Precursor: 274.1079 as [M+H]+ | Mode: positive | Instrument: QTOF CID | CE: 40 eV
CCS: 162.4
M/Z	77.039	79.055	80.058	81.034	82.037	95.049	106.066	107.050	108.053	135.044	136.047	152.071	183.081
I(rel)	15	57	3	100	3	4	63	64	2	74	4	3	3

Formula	C15H15NO4
Diagnostic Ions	77.039 = phenyl
Rdbe	9
Smiles	O=C(CCc1ccco1)NC(C(=O)O)c1ccccc1
